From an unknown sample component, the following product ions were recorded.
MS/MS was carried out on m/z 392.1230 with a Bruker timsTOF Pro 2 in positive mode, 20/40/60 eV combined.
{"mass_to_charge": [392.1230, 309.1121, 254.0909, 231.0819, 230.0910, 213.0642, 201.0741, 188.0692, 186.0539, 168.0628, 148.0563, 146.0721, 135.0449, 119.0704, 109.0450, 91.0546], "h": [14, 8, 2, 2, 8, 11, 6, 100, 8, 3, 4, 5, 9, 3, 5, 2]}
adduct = [M+H]+
fragments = 230.0910 C10H11F3N3+, 188.0692 C9H9F3N+, 186.0539 C11H8NO2+
diagnostic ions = 91.0546 = benzyl/tropylium
formula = C19H16F3N3O3
rdbe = 12
groups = aniline nitrogen, benzene ring, trifluoromethyl
smiles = FC(F)(F)Cc1cccc(NCc2noc(C3COc4ccccc4O3)n2)c1
